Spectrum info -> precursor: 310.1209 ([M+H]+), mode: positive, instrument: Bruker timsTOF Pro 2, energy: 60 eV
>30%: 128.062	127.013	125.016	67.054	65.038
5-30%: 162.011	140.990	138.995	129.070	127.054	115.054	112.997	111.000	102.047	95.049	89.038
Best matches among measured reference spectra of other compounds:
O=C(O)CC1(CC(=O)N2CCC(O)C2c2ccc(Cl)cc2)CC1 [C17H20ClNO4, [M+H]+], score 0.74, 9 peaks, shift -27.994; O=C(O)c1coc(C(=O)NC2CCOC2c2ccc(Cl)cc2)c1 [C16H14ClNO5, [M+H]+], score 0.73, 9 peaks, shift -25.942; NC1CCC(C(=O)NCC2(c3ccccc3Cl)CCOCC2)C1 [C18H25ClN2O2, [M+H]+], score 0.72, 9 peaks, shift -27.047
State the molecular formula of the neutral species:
C16H20ClNO3
Fingerprint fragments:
125.016 = chlorobenzyl
Structural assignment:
N1(C(=O)C2CC(C)(O)C2)CCC(O)C1c1ccc(Cl)cc1
